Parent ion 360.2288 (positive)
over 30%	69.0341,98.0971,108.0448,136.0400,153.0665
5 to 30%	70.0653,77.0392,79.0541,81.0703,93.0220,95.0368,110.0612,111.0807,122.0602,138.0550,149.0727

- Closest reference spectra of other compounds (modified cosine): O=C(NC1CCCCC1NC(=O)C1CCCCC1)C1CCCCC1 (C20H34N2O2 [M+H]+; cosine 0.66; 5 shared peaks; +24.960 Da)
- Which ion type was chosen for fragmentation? [M+H]+
- Assigned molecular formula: C20H29N3O3
- Which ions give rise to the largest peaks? 153.0665 C7H9N2O2+, 138.0550 C7H8NO2+, 136.0400 C7H6NO2+, 110.0612 C6H8NO+, 108.0448 C6H6NO+, 98.0971 C6H12N+, 81.0703 C6H9+, 69.0341 C4H5O+
- If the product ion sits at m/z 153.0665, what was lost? C13H21NO
- Count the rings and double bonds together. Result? 8
- Substructures: amide, methoxy, pyridine, piperidine
- Structure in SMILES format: CCC1(C)CC1C(=O)N1CC(NC(=O)c2cncc(OC)c2)CCC1C
- Name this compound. N-[1-(2-ethyl-2-methylcyclopropanecarbonyl)-6-methylpiperidin-3-yl]-5-methoxypyridine-3-carboxamide
- Instrument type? Bruker timsTOF Pro 2
- Which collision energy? 60 eV
- Collision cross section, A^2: 191.9
